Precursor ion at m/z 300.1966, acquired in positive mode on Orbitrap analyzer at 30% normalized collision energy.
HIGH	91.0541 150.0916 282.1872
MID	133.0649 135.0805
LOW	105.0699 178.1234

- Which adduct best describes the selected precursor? [M+H]+
- Monoisotopic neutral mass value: 299.1885
- What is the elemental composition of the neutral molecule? C19H25NO2
- Translate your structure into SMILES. CC(CCc1ccccc1)NC(C)C(O)c1ccc(O)cc1
- Putative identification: Lopac-N-153
